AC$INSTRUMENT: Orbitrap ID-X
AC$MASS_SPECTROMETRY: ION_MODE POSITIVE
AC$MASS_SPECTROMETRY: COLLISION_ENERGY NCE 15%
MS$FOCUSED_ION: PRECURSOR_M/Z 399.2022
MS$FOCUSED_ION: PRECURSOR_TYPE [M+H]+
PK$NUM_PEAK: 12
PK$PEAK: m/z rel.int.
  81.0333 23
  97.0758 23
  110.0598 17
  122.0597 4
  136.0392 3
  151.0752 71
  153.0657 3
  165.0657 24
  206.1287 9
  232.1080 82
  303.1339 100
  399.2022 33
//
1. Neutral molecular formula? C21H26N4O4
2. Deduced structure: COc1ccc(CNC(=O)NCC(c2ccco2)n2nc(C)cc2C)cc1OC
